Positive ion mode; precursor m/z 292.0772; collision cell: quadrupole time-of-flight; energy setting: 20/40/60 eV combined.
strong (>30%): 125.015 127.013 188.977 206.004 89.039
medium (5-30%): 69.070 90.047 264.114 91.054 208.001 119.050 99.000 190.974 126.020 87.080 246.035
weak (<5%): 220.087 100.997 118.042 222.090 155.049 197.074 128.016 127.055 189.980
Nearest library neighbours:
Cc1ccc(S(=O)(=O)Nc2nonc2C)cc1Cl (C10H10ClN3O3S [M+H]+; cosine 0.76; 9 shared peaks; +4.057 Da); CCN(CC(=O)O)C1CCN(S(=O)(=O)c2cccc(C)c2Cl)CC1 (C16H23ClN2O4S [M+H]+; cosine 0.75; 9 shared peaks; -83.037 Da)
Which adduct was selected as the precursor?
[M+H]+
neutral_monoisotopic_mass:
291.0696
Q: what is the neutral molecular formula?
C12H18ClNO3S
What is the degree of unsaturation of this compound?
4
Substructures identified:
alcohol, sulfonamide, benzene ring, aryl chloride
Output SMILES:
CCC(CCO)NS(=O)(=O)c1cccc(Cl)c1C
